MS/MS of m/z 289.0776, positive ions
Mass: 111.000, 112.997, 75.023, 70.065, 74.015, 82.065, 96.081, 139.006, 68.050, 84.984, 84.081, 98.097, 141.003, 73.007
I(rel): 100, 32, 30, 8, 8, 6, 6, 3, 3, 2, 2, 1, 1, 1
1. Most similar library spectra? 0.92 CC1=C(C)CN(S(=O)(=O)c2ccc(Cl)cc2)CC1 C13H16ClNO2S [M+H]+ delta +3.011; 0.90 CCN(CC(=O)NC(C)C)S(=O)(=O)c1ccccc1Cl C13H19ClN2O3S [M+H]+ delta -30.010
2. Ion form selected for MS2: [M+H]+
3. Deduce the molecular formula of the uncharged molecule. C12H17ClN2O2S
4. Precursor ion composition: C12H18ClN2O2S+
5. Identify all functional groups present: secondary amine; sulfonamide; benzene ring; pyrrolidine; aryl chloride
6. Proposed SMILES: c1ccc(Cl)cc1S(=O)(=O)N1CCCC1CNC
7. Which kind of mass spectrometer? Bruker timsTOF Pro 2
8. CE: 60 eV
9. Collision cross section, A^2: 164.1
